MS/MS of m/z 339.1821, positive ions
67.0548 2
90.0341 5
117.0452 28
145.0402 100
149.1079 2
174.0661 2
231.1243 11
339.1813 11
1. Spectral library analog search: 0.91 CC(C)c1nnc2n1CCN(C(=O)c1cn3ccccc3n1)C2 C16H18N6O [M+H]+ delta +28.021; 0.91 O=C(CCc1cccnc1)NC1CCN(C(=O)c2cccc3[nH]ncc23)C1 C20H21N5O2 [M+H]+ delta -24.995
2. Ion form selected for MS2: [M+H]+
3. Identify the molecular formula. C19H22N4O2
4. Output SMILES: O=C(CC1C=CCC1)N1CCN(C(=O)c2ccc3[nH]cnc3c2)CC1
5. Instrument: Bruker timsTOF Pro 2
6. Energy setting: stepped 20/40/60 eV
7. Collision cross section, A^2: 189.9
